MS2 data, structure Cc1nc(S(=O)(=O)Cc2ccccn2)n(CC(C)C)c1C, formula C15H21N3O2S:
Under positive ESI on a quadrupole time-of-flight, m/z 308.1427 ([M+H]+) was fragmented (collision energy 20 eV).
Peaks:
mass/charge	Relative
308.143	1.000
153.140	0.961
92.050	0.274
244.181	0.232
156.012	0.224
152.132	0.132
252.081	0.113
188.118	0.060
151.124	0.050
97.077	0.025
199.090	0.022
Collision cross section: 166.9
